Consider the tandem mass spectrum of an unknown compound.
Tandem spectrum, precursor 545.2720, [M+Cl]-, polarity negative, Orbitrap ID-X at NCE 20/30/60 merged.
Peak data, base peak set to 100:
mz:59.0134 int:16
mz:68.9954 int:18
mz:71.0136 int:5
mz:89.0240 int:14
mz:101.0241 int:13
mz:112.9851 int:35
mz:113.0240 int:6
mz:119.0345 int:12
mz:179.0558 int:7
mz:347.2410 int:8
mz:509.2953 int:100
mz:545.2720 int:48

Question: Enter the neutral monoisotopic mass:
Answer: 510.3040
Question: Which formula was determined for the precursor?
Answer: C24H46ClO11-
Question: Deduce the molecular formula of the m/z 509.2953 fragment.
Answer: C24H45O11-
Question: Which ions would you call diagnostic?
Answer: 113.0240 = hexuronic-acid or hexose ring fragment; 59.0134 = acetate or sugar cross-ring ion
Question: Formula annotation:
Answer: C24H46O11
Question: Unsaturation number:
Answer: 2
Question: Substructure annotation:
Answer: alcohol; glycoside; long alkyl chain
Question: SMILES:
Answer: C1(O)C(CO)OC(OC2C(CO)OC(OCCCCCCCCCCCC)C(O)C2O)C(O)C1O
